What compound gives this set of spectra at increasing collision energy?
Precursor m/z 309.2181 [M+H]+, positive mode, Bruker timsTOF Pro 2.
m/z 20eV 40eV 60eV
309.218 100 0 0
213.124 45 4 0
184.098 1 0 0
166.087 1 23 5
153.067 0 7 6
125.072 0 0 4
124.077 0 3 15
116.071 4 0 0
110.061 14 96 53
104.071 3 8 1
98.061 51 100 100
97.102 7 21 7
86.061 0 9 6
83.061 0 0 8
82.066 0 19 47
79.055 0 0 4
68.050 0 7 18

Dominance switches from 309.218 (C17H29N2O3+) to 98.061 (C5H8NO+) across the collision energy range.
Interpreted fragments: 213.124 C10H17N2O3+, 166.087 C9H12NO2+, 124.077 C7H10NO+, 110.061 C6H8NO+, 98.061 C5H8NO+, 97.102 C7H13+, 82.066 C5H8N+, 68.050 C4H6N+. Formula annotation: C17H28N2O3. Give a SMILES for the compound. C(NC(=O)C(CC)OC1CCCC(C)C1)c1c(C)noc1C.
